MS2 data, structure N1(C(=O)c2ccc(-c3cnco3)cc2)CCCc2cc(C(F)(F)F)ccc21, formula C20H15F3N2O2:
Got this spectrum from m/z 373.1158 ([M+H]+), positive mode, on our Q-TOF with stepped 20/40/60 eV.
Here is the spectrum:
<peaks>
1) mz[89.0386]=288 [C7H5+]
2) mz[102.0467]=34 [C8H6+]
3) mz[116.0499]=162 [C8H6N+]
4) mz[117.0338]=39 [C8H5O+]
5) mz[118.0414]=45 [C8H6O+]
6) mz[144.0449]=252 [C9H6NO+]
7) mz[172.0400]=789 [C10H6NO2+]
8) mz[182.0781]=57 [C10H10F2N+]
9) mz[200.0322]=49 [C9H5F3NO+]
10) mz[200.0688]=24 [C10H9F3N+]
11) mz[228.0631]=23 [C11H9F3NO+]
12) mz[373.1160]=999 [C20H16F3N2O2+]
</peaks>
